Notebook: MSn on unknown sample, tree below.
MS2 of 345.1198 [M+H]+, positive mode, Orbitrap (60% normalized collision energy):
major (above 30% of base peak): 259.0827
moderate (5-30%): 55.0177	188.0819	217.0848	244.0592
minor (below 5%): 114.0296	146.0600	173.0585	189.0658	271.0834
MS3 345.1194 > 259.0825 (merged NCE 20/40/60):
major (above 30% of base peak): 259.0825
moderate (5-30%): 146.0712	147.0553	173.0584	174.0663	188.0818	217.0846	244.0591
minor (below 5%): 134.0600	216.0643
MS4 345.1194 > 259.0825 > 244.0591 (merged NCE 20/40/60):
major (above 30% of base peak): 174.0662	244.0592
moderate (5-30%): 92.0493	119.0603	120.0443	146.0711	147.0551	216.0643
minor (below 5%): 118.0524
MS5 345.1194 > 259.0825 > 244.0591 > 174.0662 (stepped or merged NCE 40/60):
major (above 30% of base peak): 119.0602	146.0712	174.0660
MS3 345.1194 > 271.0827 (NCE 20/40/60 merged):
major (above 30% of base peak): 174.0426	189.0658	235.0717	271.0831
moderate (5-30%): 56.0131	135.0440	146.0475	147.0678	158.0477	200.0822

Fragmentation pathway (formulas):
C16H17N4O5+ -(C4H6O2)-> C12H11N4O3+ -(CH3)-> C11H8N4O3+
C16H17N4O5+ -(C3H6O2)-> C13H11N4O3+
Question: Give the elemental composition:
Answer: C16H16N4O5
Question: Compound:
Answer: methyl 3-[7-(4-methoxyphenyl)-3,8-dioxo-2H,3H,7H,8H-[1,2,4]triazolo[4,3-a]pyrazin-2-yl]propanoate
Question: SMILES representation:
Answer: COC(=O)CCn1nc2c(=O)n(-c3ccc(OC)cc3)ccn2c1=O
